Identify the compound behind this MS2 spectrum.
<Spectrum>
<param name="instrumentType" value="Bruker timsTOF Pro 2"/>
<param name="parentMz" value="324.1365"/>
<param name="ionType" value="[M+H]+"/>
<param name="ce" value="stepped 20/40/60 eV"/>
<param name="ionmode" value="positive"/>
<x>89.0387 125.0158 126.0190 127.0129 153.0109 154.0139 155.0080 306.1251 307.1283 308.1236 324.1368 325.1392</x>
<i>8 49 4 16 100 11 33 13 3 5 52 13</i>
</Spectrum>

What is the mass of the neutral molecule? 323.1288. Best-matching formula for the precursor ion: C17H23ClNO3+. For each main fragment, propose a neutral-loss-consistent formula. 306.1251 C17H21ClNO2+; 153.0109 C8H6ClO+; 125.0158 C7H6Cl+; 89.0387 C7H5+. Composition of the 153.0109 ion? C8H6ClO+. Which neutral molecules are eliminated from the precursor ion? H2O (water) to 306.1251. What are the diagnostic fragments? 125.0158 = chlorobenzyl. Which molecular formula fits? C17H22ClNO3. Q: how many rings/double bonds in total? 7. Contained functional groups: amide, alcohol, benzene ring, pyrrolidine, aryl chloride. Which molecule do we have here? 3-[1-(4-chloro-2-methylbenzoyl)pyrrolidin-2-yl]oxan-4-ol. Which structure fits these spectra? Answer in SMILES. Cc1cc(Cl)ccc1C(=O)N1CCCC1C1COCCC1O.
